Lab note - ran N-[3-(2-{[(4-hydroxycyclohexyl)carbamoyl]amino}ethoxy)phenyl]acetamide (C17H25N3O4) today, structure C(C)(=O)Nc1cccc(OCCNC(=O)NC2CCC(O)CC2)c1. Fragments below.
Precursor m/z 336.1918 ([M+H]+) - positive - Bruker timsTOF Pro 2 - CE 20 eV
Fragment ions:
faint	152.0763 179.0887 185.1334 193.1073 297.1719
moderate	152.0656 185.1280 [C9H17N2O2+] 196.1224 336.1933 [C17H26N3O4+]
intense	195.1126 [C10H15N2O2+]
